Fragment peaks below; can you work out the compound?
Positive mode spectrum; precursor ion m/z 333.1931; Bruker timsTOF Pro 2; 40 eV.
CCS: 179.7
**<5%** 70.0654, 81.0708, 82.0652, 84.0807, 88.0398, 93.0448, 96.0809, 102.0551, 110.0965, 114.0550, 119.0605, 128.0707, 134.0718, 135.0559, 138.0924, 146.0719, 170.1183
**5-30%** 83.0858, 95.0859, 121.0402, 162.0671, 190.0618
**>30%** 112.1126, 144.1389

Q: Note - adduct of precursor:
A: [M+H]+
Q: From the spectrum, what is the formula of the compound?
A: C17H24N4O3
Q: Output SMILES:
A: COCC1(C)CCN(C(=O)Nc2cn(C)nc2-c2ccco2)CC1
